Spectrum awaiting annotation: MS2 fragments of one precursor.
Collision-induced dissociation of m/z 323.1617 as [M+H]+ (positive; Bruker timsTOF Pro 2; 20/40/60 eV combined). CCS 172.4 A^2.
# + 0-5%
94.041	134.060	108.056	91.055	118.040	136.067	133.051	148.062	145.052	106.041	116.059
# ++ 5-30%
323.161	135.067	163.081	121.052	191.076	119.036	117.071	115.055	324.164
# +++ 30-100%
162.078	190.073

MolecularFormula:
C17H18N6O
Structure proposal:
CN(CC(=O)NCC1Cc2ccccc21)c1ncnc2nc[nH]c12
